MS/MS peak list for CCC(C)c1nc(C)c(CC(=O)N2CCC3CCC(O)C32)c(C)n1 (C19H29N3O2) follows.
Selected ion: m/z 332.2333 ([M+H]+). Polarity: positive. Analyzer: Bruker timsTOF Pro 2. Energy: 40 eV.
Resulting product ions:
93.0701 <33> C7H9+ | 94.0667 <29> C6H8N+ |
96.0813 <59> C6H10N+ | 110.0968 <88> C7H12N+ |
126.0920 <23> C7H12NO+ | 128.1073 <26> C7H14NO+ |
149.1077 <127> C9H13N2+ | 150.1150 <100> C9H14N2+ |
163.1233 <46> C10H15N2+ | 176.0951 <27> C10H12N2O+ |
177.1390 <603> C11H17N2+ | 179.1529 <63> C11H19N2+ |
205.1340 <724> C12H17N2O+ | 207.1467 <43> |
302.1862 <22> C17H24N3O2+ | 303.1936 <22> C17H25N3O2+ |
314.2228 <121> C19H28N3O+ | 332.2338 <1000> C19H30N3O2+
Collision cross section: 187.3
